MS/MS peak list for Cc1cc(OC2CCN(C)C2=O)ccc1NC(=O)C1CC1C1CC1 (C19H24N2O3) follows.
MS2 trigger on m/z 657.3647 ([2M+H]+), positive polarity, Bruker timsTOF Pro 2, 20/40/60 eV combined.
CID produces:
204.1041 (164)
219.1111 (33) "C12H15N2O2+"
311.1740 (27) "C19H23N2O2+"
329.1871 (999) "C19H25N2O3+"
Collision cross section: 259.2
